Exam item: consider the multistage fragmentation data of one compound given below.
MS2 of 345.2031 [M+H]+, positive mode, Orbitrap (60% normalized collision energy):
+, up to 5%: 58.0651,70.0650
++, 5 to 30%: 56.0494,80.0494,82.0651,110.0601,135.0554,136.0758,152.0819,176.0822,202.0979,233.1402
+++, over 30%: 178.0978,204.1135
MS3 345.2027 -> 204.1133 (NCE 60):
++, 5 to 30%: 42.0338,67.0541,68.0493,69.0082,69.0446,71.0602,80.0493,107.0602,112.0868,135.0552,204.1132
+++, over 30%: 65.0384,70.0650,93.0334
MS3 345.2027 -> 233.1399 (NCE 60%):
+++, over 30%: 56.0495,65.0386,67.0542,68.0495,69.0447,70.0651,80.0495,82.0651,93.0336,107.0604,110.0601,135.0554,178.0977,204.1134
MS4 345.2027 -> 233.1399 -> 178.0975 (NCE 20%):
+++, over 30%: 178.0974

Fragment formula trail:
C17H25N6O2+ -(C6H11N3O)-> C11H14N3O+
C17H25N6O2+ -(C5H8N2O)-> C12H17N4O+ -(C3H5N)-> C9H12N3O+
Question: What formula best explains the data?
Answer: C17H24N6O2
Question: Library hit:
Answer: 6-cyclopropyl-2-(4-{[3-(propan-2-yl)-1,2,4-oxadiazol-5-yl]methyl}piperazin-1-yl)-3,4-dihydropyrimidin-4-one
Question: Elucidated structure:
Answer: CC(C)c1noc(CN2CCN(c3nc(C4CC4)cc(=O)[nH]3)CC2)n1
